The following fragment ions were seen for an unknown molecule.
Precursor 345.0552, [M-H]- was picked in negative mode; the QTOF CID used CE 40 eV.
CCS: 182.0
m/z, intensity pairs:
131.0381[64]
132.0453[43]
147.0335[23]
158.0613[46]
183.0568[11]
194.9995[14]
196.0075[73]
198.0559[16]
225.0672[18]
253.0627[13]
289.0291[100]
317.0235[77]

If [M-H]- is correct, the neutral compound is 345.0552 + 1.0073 = 346.0625 Da.
Taking C16H14N2O5S from the 122 candidates at 10 ppm (+0.4 ppm error, RDBE 11).
Subformula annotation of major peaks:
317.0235 C14H9N2O5S-, loss of ethylene (C2H4)
289.0291 C13H9N2O4S-, loss of C3H4O
196.0075 C8H6NO3S-, loss of C8H7NO2
194.9995 C8H5NO3S-, loss of C8H8NO2
132.0453 C8H6NO-, loss of C8H7NO4S
131.0381 C8H5NO-, loss of C8H8NO4S
Our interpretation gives N-(2,3-dihydro-1,4-benzodioxin-6-yl)-2-oxo-2,3-dihydro-1H-indole-5-sulfonamide (C16H14N2O5S): c12ccc(NS(=O)(=O)c3ccc4c(c3)CC(=O)N4)cc1OCCO2
